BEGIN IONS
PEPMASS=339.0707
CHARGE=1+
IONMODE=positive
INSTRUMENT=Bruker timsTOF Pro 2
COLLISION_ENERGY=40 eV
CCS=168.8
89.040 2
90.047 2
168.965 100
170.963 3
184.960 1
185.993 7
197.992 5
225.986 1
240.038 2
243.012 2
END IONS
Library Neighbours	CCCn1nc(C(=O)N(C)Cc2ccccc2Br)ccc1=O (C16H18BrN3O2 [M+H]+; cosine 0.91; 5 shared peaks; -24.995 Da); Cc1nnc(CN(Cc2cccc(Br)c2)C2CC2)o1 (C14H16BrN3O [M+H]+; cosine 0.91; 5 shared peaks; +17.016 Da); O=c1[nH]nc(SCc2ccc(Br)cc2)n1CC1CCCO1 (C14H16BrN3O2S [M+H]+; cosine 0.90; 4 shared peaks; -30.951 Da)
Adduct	[M+H]+
Formula	C15H19BrN2O2
Fragments	197.992 C8H9BrN+, 185.993 C7H9BrN+, 168.965 C7H6Br+
Smiles	O=C(C)NCC(=O)N(Cc1cccc(Br)c1)CC1CC1
